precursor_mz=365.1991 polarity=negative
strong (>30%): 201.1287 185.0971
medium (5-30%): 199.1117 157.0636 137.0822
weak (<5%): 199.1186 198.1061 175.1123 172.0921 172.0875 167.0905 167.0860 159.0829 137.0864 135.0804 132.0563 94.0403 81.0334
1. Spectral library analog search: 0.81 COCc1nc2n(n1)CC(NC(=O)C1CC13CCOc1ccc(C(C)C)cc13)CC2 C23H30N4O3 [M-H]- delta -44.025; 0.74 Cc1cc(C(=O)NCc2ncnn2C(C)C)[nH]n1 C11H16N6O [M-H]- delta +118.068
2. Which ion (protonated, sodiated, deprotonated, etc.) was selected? [M-H]-
3. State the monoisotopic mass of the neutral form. 366.2056
4. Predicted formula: C21H26N4O2
5. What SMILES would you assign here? CC(C)c1ccc2c(c1)C1(CCO2)CC1C(=O)NC1CCc2ncnn2C1
6. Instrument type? Bruker timsTOF Pro 2
7. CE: 60 eV
8. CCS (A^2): 198.9
